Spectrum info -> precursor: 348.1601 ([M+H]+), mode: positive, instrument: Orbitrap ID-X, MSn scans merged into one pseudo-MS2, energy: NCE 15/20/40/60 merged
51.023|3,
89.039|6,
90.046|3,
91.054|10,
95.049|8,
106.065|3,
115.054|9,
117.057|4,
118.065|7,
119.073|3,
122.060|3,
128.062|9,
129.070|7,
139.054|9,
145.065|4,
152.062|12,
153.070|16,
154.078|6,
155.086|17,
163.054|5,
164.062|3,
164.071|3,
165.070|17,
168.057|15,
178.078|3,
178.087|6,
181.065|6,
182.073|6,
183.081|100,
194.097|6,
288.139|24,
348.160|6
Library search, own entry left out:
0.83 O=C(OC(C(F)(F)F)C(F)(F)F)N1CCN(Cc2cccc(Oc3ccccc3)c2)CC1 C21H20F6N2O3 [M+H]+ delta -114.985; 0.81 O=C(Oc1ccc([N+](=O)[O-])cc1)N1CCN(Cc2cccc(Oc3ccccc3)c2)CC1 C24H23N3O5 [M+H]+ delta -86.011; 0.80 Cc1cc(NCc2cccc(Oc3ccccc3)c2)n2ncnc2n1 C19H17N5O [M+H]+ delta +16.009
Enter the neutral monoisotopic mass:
347.1521
What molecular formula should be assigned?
C22H21NO3
What's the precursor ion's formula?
C22H22NO3+
Marker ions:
91.054 = benzyl/tropylium
What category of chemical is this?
Benzene and substituted derivatives / Phenylmethylamines
Which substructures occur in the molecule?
carboxylic acid; aniline nitrogen; benzene ring
Propose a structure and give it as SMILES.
O=C(O)CCc1ccc(NCc2cccc(Oc3ccccc3)c2)cc1
